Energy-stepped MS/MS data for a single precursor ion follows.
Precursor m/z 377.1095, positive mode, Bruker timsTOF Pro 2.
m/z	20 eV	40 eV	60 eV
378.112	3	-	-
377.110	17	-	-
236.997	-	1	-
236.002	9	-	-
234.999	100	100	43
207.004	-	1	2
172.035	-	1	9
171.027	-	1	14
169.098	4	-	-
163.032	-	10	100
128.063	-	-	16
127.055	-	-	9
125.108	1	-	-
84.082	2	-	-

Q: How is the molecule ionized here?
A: [M+H]+
Q: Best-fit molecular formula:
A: C19H21ClN2O2S
Q: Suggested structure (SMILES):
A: CC(=O)NC1CCN(C(=O)c2cc(C)c(-c3cccc(Cl)c3)s2)CC1
